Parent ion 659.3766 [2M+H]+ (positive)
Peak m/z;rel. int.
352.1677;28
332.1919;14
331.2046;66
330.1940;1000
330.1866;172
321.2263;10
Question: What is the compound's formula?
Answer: C17H23N5O2
Question: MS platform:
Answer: Bruker timsTOF Pro 2
Question: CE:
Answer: 20 eV
Question: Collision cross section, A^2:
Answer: 245.1
